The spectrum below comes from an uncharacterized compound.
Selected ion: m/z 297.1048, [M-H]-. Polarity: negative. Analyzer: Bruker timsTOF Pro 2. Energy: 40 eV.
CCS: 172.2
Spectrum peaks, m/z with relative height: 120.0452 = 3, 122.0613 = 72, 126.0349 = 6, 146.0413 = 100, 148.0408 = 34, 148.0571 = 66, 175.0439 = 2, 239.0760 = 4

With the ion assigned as [M-H]-, the free molecule has mass 297.1048 + 1.0073 = 298.1121.
Formula: C17H15FN2O2, +1.1 ppm, RDBE 11 (one of 37 candidates at 10 ppm).
Working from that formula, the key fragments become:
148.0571 C9H7FN-, loss of C8H7NO2
148.0408 C8H6NO2-, loss of C9H8FN
146.0413 C9H5FN-, loss of C8H9NO2
126.0349 C9H4N-, loss of C8H10FNO2
122.0613 C7H8NO-, loss of C10H6FNO
120.0452 C7H6NO-, loss of C10H8FNO
Substructure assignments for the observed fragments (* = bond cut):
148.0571 *Cc1c[nH]c2cc(F)ccc12
148.0408 *C(=O)Nc1ccc(C)c(O)c1
146.0413 *Cc1c[nH]c2cc(F)ccc12
126.0349 *Cc1c[nH]c2cc(*)ccc12
Verdict: 2-(6-fluoro-1H-indol-3-yl)-N-(3-hydroxy-4-methylphenyl)acetamide, formula C17H15FN2O2, SMILES Cc1ccc(NC(=O)Cc2c[nH]c3cc(F)ccc23)cc1O.
